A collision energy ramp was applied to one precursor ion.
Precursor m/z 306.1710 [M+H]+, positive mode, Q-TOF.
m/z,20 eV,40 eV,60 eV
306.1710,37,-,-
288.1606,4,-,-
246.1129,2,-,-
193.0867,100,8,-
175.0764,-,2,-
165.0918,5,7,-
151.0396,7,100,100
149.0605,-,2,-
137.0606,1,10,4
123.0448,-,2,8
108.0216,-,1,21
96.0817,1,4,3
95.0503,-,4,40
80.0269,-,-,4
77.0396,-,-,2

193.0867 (C11H13O3+) rules the low-energy spectrum, and 151.0396 (C8H7O3+) rules the high-energy one.
1. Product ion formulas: 193.0867 C11H13O3+, 151.0396 C8H7O3+, 137.0606 C8H9O2+, 108.0216 C6H4O2+, 95.0503 C6H7O+
2. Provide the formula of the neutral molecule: C17H23NO4
3. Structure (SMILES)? c1cc(C(=O)N2CC(O)C3(CC3)C2)c(OCCC)cc1OC
